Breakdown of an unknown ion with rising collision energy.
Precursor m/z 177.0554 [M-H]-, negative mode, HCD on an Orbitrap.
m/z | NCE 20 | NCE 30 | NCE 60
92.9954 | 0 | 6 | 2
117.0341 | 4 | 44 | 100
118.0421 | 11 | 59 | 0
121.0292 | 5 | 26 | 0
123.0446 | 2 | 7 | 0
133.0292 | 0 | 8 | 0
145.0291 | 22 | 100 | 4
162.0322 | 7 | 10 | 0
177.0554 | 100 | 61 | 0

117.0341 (C8H5O-) becomes the base peak at high energy, while 177.0554 (C10H9O3-) holds that role at low energy.
FRAGMENTS: 162.0322 C9H6O3-; 145.0291 C9H5O2-; 118.0421 C8H6O-; 117.0341 C8H5O-
FORMULA: C10H10O3
CLASS: Cinnamic acids and derivatives / Hydroxycinnamic acids and derivatives
NP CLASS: Shikimates and Phenylpropanoids; Phenylpropanoids (C6-C3); Cinnamic acids and derivatives
SMILES: COC(=O)C=Cc1ccc(O)cc1
NAME: Methyl 4-hydroxycinnamate
REPORTED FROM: Plumeria obtusa, Phellodendron chinense, among others
